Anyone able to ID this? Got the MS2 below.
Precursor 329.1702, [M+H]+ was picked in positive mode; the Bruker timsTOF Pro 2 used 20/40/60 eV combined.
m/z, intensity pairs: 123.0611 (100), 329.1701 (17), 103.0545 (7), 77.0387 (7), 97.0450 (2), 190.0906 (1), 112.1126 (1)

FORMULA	C16H25FN2O2S
SMILES	CCC1CN(S(C)(=O)=O)CCC1NCc1ccc(F)c(C)c1
